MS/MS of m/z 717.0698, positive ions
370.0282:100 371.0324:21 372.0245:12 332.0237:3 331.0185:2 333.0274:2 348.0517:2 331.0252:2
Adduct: [2M+Na]+
Formula: C15H13N3O3S2
Precursor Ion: C30H26N6NaO6S4+
Instrument: Bruker timsTOF Pro 2
Collision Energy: 40 eV
Ccs: 254.6
